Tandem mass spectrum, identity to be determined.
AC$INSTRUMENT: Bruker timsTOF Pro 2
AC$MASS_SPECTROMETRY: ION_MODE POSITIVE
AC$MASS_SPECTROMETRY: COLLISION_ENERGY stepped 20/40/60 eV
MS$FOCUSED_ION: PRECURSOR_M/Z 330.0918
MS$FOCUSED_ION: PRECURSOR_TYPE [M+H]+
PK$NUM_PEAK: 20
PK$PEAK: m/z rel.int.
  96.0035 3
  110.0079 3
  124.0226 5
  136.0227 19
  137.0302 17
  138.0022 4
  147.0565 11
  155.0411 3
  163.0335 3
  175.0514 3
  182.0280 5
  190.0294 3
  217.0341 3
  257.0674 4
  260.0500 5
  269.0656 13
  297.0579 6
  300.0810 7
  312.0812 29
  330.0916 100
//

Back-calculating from [M+H]+, 330.0918 - 1.0073 yields a neutral mass of 329.0845 Da.
Accurate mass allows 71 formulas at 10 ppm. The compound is C16H15N3O3S (+3.4 ppm, 11 rings plus double bonds).
Consistent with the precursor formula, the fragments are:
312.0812 C16H14N3O2S+, loss of water (H2O)
300.0810 C15H14N3O2S+, loss of formaldehyde (CH2O)
297.0579 C15H11N3O2S+, loss of CH5O
260.0500 C12H10N3O2S+, loss of C4H6O
147.0565 C8H7N2O+, loss of C8H9NO2S
137.0302 C7H7NS+, loss of C9H9N2O3
136.0227 C7H6NS+, loss of C9H10N2O3
Substructures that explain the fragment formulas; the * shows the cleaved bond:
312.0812 *CCCC(*)c1ncc(-c2nc(-c3ccc(OC)cc3)no2)s1
300.0810 *c1ccc(-c2noc(-c3cnc(C4CCCO4)s3)n2)cc1
297.0579 *c1ccc(-c2noc(-c3cnc(C4CCCO4)s3)n2)cc1
260.0500 *c1ncc(-c2nc(-c3ccc(OC)cc3)no2)s1
This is 3-(4-methoxyphenyl)-5-[2-(oxolan-2-yl)-1,3-thiazol-5-yl]-1,2,4-oxadiazole (C16H15N3O3S): COc1ccc(-c2noc(-c3cnc(C4CCCO4)s3)n2)cc1
